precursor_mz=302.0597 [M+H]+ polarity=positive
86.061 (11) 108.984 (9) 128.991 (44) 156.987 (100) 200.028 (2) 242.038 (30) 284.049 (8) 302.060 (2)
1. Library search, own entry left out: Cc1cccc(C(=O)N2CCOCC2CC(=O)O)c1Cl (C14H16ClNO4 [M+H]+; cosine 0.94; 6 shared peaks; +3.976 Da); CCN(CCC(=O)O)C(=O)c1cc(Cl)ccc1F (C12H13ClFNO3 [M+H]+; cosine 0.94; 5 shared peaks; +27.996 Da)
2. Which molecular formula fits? C13H13ClFNO4
3. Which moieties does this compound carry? carboxylic acid; amide; benzene ring; morpholine; aryl fluoride; aryl chloride
4. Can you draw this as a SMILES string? C(=O)(O)CC1COCCN1C(=O)c1ccc(F)c(Cl)c1
5. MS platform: Bruker timsTOF Pro 2
6. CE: 20/40/60 eV combined
7. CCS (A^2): 162.7
